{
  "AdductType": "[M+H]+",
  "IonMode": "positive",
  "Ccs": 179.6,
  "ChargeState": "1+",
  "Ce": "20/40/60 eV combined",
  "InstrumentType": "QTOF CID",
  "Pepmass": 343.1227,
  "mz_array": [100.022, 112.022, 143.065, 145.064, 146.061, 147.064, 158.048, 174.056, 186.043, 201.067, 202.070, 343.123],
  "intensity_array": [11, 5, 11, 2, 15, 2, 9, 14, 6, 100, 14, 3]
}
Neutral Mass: 342.1150
Precursor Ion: C17H19N4O2S+
Fragments: 201.067 C11H9N2O2+, 186.043 C10H6N2O2+, 158.048 C9H6N2O+, 143.065 C6H11N2S+, 112.022 C5H6NS+, 100.022 C4H6NS+
Formula: C17H18N4O2S
Rdbe: 11
Groups: amide; methoxy; benzene ring; pyrazole; thiazole
Name: 3-(4-methoxyphenyl)-N-methyl-N-[(4-methyl-1,3-thiazol-2-yl)methyl]-1H-pyrazole-4-carboxamide
Smiles: COc1ccc(-c2n[nH]cc2C(=O)N(C)Cc2nc(C)cs2)cc1
